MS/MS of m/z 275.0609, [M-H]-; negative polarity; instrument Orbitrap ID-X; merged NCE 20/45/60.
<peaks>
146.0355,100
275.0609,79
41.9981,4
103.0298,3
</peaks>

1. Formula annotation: C12H12N4O2S
2. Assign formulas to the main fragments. 103.0298 C6H3N2-, 41.9981 CNO-
3. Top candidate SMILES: O=C(Nc1nnc(C2CCOC2)s1)c1cccnc1
